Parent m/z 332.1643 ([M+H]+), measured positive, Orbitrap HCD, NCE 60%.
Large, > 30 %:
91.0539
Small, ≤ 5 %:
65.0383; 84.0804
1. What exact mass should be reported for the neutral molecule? 331.1572
2. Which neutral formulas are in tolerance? C22H21NO2 (-0.6 ppm), C15H21N7S (-2.7 ppm), C12H27FNO6P (+3.1 ppm); 22 CHNOPSFCl formulas within 5 ppm
3. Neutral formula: C22H21NO2
4. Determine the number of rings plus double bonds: 13
5. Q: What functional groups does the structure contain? amide, benzene ring
6. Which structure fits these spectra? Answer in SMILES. CN(Cc1ccccc1)C(=O)c1ccc(OCc2ccccc2)cc1
